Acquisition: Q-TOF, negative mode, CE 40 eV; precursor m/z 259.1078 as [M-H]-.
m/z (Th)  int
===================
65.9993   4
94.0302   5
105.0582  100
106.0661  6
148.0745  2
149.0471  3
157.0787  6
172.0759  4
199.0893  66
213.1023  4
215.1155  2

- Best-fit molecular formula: C14H16N2O3
- Which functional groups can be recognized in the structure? carboxylic acid; aniline nitrogen; benzene ring
- SMILES: c1cc(C(=O)O)cc(C)c1NCc1c(C)noc1C
- Structure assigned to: 4-{[(3,5-dimethyl-1,2-oxazol-4-yl)methyl]amino}-3-methylbenzoic acid
